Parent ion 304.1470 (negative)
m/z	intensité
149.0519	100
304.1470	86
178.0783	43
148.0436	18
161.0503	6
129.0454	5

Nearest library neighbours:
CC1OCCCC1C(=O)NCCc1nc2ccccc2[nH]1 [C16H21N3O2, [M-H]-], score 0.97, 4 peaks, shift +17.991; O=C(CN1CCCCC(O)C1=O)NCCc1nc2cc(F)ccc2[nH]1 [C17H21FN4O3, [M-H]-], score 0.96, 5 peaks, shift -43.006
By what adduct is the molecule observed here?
[M-H]-
Which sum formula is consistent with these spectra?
C16H20FN3O2
Top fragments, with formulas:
178.0783 C9H9FN3-, 161.0503 C9H6FN2-, 149.0519 C8H6FN2-, 148.0436 C8H5FN2-, 129.0454 C8H5N2-
Best-matching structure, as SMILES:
CC1OCCCC1C(=O)NCCc1nc2cc(F)ccc2[nH]1
Identified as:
N-[2-(5-fluoro-1H-1,3-benzodiazol-2-yl)ethyl]-2-methyloxane-3-carboxamide
MS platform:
Bruker timsTOF Pro 2
CE:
20/40/60 eV combined
Collision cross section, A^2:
192.6
